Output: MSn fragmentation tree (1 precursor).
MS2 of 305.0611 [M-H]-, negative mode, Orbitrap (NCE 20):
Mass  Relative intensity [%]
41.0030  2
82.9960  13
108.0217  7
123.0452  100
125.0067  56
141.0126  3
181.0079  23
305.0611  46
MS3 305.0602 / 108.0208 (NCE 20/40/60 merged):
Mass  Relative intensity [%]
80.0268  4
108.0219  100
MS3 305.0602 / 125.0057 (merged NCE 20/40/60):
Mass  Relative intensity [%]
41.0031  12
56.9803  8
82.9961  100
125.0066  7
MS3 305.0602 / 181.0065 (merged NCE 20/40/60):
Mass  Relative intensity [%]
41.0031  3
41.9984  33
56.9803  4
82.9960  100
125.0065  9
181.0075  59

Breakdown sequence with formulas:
C14H13N2O4S-, minus C8H9N2O2S gives C6H4O2-
C14H13N2O4S-, minus C7H8O2 gives C7H5N2O2S-
FORMULA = C14H14N2O4S
NAME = N'-[2-(2-methoxyphenoxy)acetyl]-2-thiophenecarbohydrazide
SMILES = COc1ccccc1OCC(=O)NNC(=O)c1cccs1
